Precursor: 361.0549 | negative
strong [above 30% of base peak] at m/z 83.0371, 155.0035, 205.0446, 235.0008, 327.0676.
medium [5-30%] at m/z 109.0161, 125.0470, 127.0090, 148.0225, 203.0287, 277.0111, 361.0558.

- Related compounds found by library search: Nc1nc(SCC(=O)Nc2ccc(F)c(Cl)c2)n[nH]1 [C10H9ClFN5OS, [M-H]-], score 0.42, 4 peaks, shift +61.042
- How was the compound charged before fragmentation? [M-H]-
- Molecular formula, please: C14H14N6O2S2
- Fragment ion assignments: 235.0008 C10H7N2OS2-; 205.0446 C10H9N2OS-; 203.0287 C10H7N2OS-; 155.0035 C4H3N4OS-; 127.0090 C3H3N4S-; 125.0470 C4H5N4O-; 109.0161 C3HN4O-; 83.0371 C2H3N4-
- Sum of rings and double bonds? 11
- Molecular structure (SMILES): O=C(CSCc1nc2sc3c(c2c(=O)[nH]1)CCC3)Nc1nnc[nH]1
- Which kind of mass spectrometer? Bruker timsTOF Pro 2
- Which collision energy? stepped 20/40/60 eV
- CCS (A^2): 182.5
